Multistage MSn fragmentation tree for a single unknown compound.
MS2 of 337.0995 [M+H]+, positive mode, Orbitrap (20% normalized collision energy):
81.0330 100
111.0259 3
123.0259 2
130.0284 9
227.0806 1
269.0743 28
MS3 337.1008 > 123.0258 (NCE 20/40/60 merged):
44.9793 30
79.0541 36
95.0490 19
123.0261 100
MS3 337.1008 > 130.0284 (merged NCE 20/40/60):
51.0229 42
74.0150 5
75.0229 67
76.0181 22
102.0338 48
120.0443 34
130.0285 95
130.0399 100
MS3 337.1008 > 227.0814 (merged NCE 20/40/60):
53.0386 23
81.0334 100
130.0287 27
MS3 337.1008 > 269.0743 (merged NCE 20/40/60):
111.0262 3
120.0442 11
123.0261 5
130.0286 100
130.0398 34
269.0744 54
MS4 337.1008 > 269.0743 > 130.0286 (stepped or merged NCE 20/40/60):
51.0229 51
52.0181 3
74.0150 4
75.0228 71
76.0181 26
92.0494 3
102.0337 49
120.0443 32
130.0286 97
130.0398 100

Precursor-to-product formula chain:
C19H17N2O2S+ -(C12H10N2O2)-> C7H7S+
C19H17N2O2S+ -(C11H13NOS)-> C8H4NO+
C19H17N2O2S+ -(C6H6S)-> C13H11N2O2+
C19H17N2O2S+ -(C4H4O)-> C15H13N2OS+ -(C7H9NS)-> C8H4NO+
{"formula": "C19H16N2O2S", "smiles": "N#Cc1cccc(C(=O)N(CCc2cccs2)Cc2ccco2)c1"}
